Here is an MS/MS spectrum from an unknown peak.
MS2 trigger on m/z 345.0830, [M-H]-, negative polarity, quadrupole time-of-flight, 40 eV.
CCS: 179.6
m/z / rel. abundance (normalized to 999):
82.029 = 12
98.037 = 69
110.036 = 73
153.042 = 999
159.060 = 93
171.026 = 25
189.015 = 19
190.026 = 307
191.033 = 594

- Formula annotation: C16H15FN4O2S
- Which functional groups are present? amide; benzene ring; thiophene; aryl fluoride
- Identify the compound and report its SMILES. Cc1sc(C(=O)NCCc2n[nH]c(=O)[nH]2)cc1-c1ccc(F)cc1
